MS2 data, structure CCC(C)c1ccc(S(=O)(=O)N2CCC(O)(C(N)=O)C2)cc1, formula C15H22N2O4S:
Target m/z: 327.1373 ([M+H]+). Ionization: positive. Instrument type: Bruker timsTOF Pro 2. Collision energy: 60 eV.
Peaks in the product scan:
(91.0542 | 100)
(105.0698 | 59)
(77.0385 | 17)
(79.0542 | 16)
(117.0703 | 14)
(103.0542 | 13)
(115.0542 | 10)
(118.0765 | 10)
(104.0617 | 10)
(84.0438 | 6)
(152.0297 | 6)
(68.0496 | 5)
CCS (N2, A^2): 177.1
